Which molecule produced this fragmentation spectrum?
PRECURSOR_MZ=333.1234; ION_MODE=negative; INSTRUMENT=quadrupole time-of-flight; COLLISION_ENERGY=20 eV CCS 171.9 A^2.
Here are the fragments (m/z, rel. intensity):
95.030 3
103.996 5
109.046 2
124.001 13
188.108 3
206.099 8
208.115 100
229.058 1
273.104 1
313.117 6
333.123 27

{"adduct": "[M-H]-", "neutral_mass": "334.1304", "precursor_ion": "C15H17F4N2O2-", "fragments": "208.115 C12H15FNO-; 206.099 C12H13FNO-; 124.001 C3HF3NO-", "formula": "C15H18F4N2O2", "rdbe": "6", "groups": "urea; benzene ring; trifluoromethyl; aryl fluoride", "smiles": "c1(F)cccc(CN(CC2CCCO2)C(=O)NCC(F)(F)F)c1"}
